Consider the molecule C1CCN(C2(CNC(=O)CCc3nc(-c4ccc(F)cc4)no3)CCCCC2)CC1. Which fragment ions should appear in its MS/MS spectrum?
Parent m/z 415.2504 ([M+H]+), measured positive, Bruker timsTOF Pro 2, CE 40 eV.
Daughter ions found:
mz[86.097] = 100 C5H12N+
mz[100.040] = 71
mz[95.086] = 67 C7H11+
mz[191.062] = 56 C10H8FN2O+
mz[219.057] = 32 C11H8FN2O2+
mz[148.056] = 16
mz[194.118] = 15
mz[236.084] = 15 C11H11FN3O2+
mz[330.162] = 8 C18H21FN3O2+
mz[137.051] = 7 C7H6FN2+
mz[163.067] = 4 C9H8FN2+
mz[112.112] = 4 C7H14N+
mz[72.045] = 3 C3H6NO+
mz[93.070] = 3 C7H9+
Collision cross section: 191.3
